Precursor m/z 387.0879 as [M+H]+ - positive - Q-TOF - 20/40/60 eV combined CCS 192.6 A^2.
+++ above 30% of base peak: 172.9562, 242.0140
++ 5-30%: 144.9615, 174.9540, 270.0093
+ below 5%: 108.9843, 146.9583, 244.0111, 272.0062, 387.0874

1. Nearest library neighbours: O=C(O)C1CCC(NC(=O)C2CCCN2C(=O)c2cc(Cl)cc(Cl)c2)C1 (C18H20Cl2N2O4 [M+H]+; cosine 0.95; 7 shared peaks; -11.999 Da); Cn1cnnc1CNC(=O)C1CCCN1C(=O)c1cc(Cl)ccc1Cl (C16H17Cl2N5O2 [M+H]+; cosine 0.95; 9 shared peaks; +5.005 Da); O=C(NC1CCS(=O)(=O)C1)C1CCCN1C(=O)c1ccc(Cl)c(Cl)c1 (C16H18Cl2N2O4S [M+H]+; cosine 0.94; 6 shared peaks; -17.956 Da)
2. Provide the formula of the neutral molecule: C17H20Cl2N2O4
3. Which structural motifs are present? carboxylic acid; amide; benzene ring; pyrrolidine; aryl chloride
4. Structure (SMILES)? CC(CCC(=O)O)NC(=O)C1CCCN1C(=O)c1cc(Cl)cc(Cl)c1
5. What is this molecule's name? 4-{[1-(3,5-dichlorobenzoyl)pyrrolidin-2-yl]formamido}pentanoic acid
